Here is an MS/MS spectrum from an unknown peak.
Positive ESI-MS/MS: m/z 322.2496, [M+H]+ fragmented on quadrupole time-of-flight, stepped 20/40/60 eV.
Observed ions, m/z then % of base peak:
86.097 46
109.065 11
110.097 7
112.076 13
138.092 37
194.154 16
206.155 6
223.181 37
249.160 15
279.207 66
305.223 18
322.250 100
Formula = C18H31N3O2
Smiles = C(=O)(C1CC12CCN(C(=O)C(C)C(C)N)CC2)N1CCCCC1
